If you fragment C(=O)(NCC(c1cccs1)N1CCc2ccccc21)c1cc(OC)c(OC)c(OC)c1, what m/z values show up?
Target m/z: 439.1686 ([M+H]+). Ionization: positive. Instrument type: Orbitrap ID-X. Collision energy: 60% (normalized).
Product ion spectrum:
    mz 195.0652 intensity 100
    mz 152.0467 intensity 13
    mz 167.0703 intensity 12
    mz 139.0752 intensity 10
    mz 79.0540 intensity 4
    mz 124.0518 intensity 4
    mz 152.0164 intensity 4
    mz 109.0646 intensity 3
    mz 122.0361 intensity 3
    mz 110.9897 intensity 2
    mz 154.0623 intensity 2
